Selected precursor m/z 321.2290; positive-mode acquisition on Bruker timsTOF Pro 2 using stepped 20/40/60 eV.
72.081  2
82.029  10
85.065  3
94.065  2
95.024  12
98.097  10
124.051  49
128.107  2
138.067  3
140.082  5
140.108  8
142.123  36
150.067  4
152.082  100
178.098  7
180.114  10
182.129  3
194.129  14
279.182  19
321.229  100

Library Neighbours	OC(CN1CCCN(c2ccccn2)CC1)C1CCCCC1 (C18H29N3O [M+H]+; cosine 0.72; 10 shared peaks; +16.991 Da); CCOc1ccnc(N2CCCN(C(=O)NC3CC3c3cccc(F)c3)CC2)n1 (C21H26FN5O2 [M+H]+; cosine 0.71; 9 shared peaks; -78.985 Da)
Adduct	[M+H]+
Neutral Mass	320.2212
Candidate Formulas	C10H28N10S (-0.6 ppm), C17H28N4O2 (+1.6 ppm), C13H24N10 (+9.9 ppm); 14 CHNOPSFCl formulas within 10 ppm
Formula	C17H28N4O2
Precursor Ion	C17H29N4O2+
Fragments	279.182 C14H23N4O2+; 194.129 C10H16N3O+; 152.082 C7H10N3O+; 142.123 C8H16NO+; 124.051 C5H6N3O+; 98.097 C6H12N+; 95.024 C4H3N2O+; 82.029 C4H4NO+
Groups	tertiary amine; pyrimidine
Smiles	C1CN(CC2CCCO2)CCN(c2nccc(OC(C)C)n2)C1
Name	1-[(oxolan-2-yl)methyl]-4-[4-(propan-2-yloxy)pyrimidin-2-yl]-1,4-diazepane
